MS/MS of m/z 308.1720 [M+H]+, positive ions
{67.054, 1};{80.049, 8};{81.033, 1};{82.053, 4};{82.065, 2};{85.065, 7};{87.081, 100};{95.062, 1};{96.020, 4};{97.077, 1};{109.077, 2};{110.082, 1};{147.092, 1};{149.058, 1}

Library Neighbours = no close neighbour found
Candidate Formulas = C14H21N5O3 (+0.9 ppm), C14H29NO2S2 (+2.4 ppm), C11H22FN5O4 (-2.8 ppm), C9H21F4N5O2 (+5.2 ppm); 14 CHNOPSFCl formulas within 10 ppm
Formula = C14H21N5O3
Precursor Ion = C14H22N5O3+
Fragments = 87.081 C5H11O+, 85.065 C5H9O+, 82.053 C4H6N2+
Smiles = CCC(C)(OC)c1noc(-c2cn(C3CCOCC3)nn2)n1
Instrument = Bruker timsTOF Pro 2
Collision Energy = 40 eV
Ccs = 254.3
